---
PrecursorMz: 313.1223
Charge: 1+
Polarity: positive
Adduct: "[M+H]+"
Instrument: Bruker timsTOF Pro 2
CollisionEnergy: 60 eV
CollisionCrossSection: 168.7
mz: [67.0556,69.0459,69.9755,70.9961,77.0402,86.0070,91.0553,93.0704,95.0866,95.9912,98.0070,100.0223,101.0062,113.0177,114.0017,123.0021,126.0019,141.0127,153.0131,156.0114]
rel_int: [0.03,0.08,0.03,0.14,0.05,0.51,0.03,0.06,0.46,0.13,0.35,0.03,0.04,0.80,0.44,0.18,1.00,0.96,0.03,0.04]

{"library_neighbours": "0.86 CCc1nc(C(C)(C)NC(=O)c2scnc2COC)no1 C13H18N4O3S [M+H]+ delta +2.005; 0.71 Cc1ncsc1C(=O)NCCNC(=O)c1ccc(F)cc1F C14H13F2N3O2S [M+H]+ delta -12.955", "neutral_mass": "312.1144", "candidate_formulas": "C14H20N2O4S (+2.1 ppm), C15H16N6S (-2.2 ppm), C9H18ClF5N4 (+3.2 ppm), C14H23ClF2OS (+7.7 ppm), C11H24N2O4S2 (-8.7 ppm); 50 CHNOPSFCl formulas within 10 ppm", "formula": "C14H20N2O4S", "smiles": "COCc1ncsc1C(=O)NC1(C(=O)O)CCCCCC1"}
